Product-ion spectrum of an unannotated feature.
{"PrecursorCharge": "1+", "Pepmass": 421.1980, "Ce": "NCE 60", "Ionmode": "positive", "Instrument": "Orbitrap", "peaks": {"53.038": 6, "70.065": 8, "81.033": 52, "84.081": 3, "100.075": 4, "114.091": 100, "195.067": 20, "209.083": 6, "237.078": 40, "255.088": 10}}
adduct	[M+H]+
precursor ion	C22H25N6O3+
formula	C22H24N6O3
smiles	Nc1c(C(=O)NCc2ccco2)c2nc3ccccc3nc2n1CCN1CCOCC1
